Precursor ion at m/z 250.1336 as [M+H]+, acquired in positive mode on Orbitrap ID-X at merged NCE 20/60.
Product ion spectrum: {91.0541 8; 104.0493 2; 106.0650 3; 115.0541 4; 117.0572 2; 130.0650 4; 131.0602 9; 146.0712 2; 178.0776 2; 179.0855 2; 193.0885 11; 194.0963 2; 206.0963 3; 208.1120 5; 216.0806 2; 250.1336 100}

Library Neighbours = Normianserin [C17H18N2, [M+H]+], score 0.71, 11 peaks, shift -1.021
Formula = C16H15N3
Fragments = 208.1120 C15H14N+, 193.0885 C14H11N+, 131.0602 C8H7N2+, 115.0541 C9H7+, 91.0541 C7H7+
Diagnostic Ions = 91.0541 = benzyl/tropylium
Smiles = NC1=NCC2c3ccccc3Cc3ccccc3N12
Name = epinastine
